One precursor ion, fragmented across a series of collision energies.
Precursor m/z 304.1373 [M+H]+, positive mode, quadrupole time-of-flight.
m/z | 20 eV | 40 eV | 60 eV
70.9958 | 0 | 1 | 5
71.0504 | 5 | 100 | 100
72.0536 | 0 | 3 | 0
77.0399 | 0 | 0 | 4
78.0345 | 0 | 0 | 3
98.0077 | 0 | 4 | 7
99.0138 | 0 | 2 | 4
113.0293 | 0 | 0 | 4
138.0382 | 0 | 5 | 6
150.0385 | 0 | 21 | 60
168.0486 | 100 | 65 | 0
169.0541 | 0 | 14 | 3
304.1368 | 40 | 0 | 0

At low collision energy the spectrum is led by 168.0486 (C8H10NOS+); at high energy, 71.0504 (C4H7O+) takes over.
Fragments: 168.0486 C8H10NOS+; 150.0385 C8H8NS+; 71.0504 C4H7O+
Formula: C17H21NO2S
Smiles: C1(c2nc(COc3cc(C)cc(C)c3C)cs2)CCCO1
